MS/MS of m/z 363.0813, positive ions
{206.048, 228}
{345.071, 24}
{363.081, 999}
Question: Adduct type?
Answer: [M+H]+
Question: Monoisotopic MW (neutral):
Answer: 362.0746
Question: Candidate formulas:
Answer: C9H16F6N2O4S (+1.5 ppm), C17H13ClF2N4O (-1.6 ppm), C16H14N2O8 (-2.7 ppm), C9H19FN4O6S2 (+2.8 ppm), C10H19ClN2O10 (+3.3 ppm); 70 CHNOPSFCl formulas within 5 ppm
Question: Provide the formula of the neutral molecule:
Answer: C17H13ClF2N4O
Question: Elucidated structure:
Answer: O=C(NCCc1nc(-c2ccc(Cl)cc2)n[nH]1)c1cc(F)cc(F)c1
Question: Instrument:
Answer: Orbitrap ID-X
Question: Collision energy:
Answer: NCE 15
